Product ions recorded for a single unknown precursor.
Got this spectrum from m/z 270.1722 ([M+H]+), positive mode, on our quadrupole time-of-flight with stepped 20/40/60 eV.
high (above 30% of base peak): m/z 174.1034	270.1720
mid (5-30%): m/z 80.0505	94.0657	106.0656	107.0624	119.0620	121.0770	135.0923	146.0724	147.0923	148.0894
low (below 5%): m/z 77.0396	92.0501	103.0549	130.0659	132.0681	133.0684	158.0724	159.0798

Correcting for [M+H]+, the parent compound comes out at 270.1722 - 1.0073 = 269.1649 Da.
Even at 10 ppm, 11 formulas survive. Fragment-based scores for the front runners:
C12H20FN5O -1.0 ppm, 43%
C15H19N5 +3.3 ppm, 86%
C12H23N5S -9.3 ppm, 32%
C15H19N5 explains the most fragment signal, so it is taken as the formula (+3.3 ppm, 9 rings plus double bonds).
Assign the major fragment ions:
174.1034 C10H12N3+, loss of C5H8N2
147.0923 C9H11N2+, loss of C6H9N3
146.0724 C8H8N3+, loss of C7H12N2
135.0923 C8H11N2+, loss of C7H9N3
107.0624 C6H7N2+, loss of C9H13N3
Annotated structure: 1-(1-{5H,6H,7H-cyclopenta[d]pyrimidin-4-yl}azetidin-3-yl)-3,5-dimethyl-1H-pyrazole (C15H19N5), Cc1cc(C)n(C2CN(c3ncnc4c3CCC4)C2)n1
